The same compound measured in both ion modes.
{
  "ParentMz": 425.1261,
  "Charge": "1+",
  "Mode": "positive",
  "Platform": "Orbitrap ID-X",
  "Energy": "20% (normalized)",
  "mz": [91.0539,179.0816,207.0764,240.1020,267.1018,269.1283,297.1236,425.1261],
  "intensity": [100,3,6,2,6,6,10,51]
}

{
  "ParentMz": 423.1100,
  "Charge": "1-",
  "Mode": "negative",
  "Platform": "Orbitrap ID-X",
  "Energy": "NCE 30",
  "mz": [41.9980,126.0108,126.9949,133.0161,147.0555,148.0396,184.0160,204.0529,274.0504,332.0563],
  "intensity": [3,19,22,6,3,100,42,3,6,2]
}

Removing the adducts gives 424.1188 from 425.1261 as [M+H]+, 424.1173 from 423.1100 as [M-H]-.
Question: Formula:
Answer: C23H21ClN2O4
Question: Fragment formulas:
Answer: from the [M-H]- precursor, 184.0160 C8H7ClNO2-, 148.0396 C8H6NO2-, 126.9949 C6H4ClO-
Question: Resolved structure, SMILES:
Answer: COc1cccc(C=NNC(=O)COc2ccc(Cl)cc2)c1OCc1ccccc1
